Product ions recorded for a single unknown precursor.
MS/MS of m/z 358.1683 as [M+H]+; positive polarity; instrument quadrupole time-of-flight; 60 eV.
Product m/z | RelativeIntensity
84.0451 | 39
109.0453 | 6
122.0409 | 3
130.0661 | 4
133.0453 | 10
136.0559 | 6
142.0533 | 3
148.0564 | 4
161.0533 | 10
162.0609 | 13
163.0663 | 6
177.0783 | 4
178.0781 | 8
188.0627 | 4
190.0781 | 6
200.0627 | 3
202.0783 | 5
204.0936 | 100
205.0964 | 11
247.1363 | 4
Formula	C18H20FN5O2
Groups	amide, lactam, aniline nitrogen, benzene ring, piperazine, pyrazole, aryl fluoride
Smiles	N1C(=O)CCC1C(=O)N1CCN(c2cc(-c3ccccc3F)n[nH]2)CC1
